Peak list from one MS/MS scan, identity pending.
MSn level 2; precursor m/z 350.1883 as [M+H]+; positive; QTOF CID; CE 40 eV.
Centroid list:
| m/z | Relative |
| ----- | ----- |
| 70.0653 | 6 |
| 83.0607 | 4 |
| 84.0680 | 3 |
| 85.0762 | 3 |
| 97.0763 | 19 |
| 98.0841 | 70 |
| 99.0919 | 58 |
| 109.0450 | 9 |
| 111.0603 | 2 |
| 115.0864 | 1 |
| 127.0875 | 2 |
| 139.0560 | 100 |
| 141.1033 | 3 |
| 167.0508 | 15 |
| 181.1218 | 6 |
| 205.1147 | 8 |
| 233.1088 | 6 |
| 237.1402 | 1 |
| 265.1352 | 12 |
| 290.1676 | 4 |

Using [M+H]+, the arithmetic 350.1883 - 1.0073 gives 349.1810 Da for M.
Candidate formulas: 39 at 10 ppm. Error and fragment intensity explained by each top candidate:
C11H24FN9OS +0.5 ppm, 98%
C18H24FN3O3 +2.4 ppm, 100%
C12H25FN7O2P +5.4 ppm, 100%
C11H21F2N9O2 +6.9 ppm, 100%
Both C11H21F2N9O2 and C18H24FN3O3 rationalize the MS/MS pattern to the same extent, and the correct formula is C18H24FN3O3 (+2.4 ppm, RDBE 8).
Reading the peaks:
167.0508 C9H8FO2+, loss of C9H17N3O
139.0560 C8H8FO+, loss of C10H17N3O2
99.0919 C5H11N2+, loss of C13H14FNO3
98.0841 C5H10N2+, loss of C13H15FNO3
97.0763 C5H9N2+, loss of C13H16FNO3
Give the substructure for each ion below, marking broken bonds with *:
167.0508 *C(C(=O)OC)c1ccc(F)cc1
139.0560 *C(=O)C(*)c1ccc(F)cc1
99.0919 *CN1CCN(*)CC1
98.0841 *CN1CCN(*)CC1
Annotation: COC(=O)C(c1ccc(F)cc1)N1CCN(CC(=O)NC2CC2)CC1, C18H24FN3O3
